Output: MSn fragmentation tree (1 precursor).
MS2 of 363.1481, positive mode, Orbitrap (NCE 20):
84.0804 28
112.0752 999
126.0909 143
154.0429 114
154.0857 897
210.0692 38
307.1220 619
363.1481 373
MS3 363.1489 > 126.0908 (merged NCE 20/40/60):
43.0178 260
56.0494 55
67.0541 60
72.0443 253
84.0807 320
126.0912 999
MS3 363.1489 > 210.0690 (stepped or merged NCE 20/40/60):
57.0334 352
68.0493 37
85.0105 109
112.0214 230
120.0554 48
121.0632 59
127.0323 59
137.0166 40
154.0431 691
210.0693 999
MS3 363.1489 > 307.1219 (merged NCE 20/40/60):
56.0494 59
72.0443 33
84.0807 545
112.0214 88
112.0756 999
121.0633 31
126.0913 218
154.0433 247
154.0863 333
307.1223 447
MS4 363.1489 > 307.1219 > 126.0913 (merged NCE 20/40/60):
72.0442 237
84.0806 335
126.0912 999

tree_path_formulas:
C17H23N4O3S+ -(C10H11N3O2S)-> C7H12NO+
C17H23N4O3S+ -(C8H11NO2)-> C9H12N3OS+
C17H23N4O3S+ -(C3H4O)-> C14H19N4O2S+ -(C7H7N3OS)-> C7H12NO+
1. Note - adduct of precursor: [M+H]+
2. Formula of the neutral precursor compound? C17H22N4O3S
3. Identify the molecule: 1-ACETYL-N-[5-(5-ETHYL-1,3,4-OXADIAZOL-2-YL)-2-METHYLTHIOPHEN-3-YL]PIPERIDINE-4-CARBOXAMIDE
4. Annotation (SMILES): CCc1nnc(-c2cc(NC(=O)C3CCN(C(C)=O)CC3)c(C)s2)o1
